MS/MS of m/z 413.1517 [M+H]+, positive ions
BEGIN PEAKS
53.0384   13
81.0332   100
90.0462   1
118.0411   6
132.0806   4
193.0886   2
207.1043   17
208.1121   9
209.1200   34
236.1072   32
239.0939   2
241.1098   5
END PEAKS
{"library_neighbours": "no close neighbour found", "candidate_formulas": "C15H26F5O5P (+1.5 ppm), C22H24N2O4S (-3.0 ppm), C19H34Cl2OS2 (+3.9 ppm), C15H30ClN4O3PS (-5.0 ppm); 93 CHNOPSFCl formulas within 5 ppm", "formula": "C22H24N2O4S", "fragments": "236.1072 C16H14NO+; 81.0332 C5H5O+; 53.0384 C4H5+", "smiles": "Cc1ccc(N(Cc2ccc(C(=O)NCc3ccco3)cc2)S(C)(=O)=O)cc1C", "instrument": "Orbitrap ID-X", "collision_energy": "NCE 60%"}
